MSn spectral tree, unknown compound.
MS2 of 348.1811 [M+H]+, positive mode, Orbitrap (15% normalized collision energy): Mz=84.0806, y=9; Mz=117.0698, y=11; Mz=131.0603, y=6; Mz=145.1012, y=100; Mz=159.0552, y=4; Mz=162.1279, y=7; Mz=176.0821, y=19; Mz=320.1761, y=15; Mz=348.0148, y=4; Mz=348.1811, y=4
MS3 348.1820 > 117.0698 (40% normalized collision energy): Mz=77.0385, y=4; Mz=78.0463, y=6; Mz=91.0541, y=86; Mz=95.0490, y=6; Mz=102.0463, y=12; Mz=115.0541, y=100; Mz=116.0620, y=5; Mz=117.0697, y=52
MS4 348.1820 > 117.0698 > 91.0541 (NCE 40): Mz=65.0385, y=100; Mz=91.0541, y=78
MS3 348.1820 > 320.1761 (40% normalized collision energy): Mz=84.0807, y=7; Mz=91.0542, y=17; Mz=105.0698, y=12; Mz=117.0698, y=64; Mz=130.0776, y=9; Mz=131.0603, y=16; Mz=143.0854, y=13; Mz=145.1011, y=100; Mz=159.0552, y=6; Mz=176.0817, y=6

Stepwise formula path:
C20H22N5O+ -(C11H13N5O)-> C9H9+ -(C2H2)-> C7H7+
C20H22N5O+ -(N2)-> C20H22N3O+
Q: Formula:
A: C20H21N5O
Q: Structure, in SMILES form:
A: CC1(c2ccccc2)CC(NC(=O)Cc2ccc(-n3cnnn3)cc2)C1
